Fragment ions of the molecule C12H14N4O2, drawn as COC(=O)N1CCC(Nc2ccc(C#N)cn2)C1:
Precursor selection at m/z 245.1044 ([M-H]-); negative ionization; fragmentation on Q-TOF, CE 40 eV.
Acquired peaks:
mz = np.array([118.0413, 91.0301, 158.0376, 116.0247, 156.0571, 117.0475, 103.0298, 213.0772])
intensity = np.array([100, 25, 19, 16, 16, 12, 5, 4])
Collision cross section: 172.9
